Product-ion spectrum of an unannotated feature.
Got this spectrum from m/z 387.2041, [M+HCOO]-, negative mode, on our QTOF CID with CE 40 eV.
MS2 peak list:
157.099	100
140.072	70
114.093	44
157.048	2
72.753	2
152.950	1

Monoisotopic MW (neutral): 342.2056. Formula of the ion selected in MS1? C20H27N4O4-. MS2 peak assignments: 157.099 C7H13N2O2-, 140.072 C7H10NO2-, 114.093 C6H12NO-. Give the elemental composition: C19H26N4O2. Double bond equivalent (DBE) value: 9. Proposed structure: Cn1ccnc1CC(NC(=O)NC1(CO)CCCC1)c1ccccc1.
